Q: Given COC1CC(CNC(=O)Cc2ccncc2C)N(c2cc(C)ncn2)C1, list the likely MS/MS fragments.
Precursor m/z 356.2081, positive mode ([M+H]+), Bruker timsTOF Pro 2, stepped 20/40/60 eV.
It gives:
M/Z	int
134.0627	1.00
223.1562	0.94
206.1296	0.40
174.1038	0.22
356.2095	0.17
249.1359	0.15
217.1091	0.08
106.0657	0.07
